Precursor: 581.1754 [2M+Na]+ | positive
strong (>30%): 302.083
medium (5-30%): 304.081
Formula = C14H17NO3S
Rdbe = 7
Instrument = Bruker timsTOF Pro 2
Collision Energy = 40 eV
Ccs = 235.7
